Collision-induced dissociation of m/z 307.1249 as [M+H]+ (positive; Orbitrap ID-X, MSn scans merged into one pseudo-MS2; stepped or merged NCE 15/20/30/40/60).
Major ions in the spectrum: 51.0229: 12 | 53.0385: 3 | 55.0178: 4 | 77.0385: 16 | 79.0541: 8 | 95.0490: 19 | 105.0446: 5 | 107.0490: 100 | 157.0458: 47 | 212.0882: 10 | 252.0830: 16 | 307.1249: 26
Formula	C16H16F2N2O2
Smiles	FC(F)Oc1ccc(CN2CC(Oc3ccncc3)C2)cc1
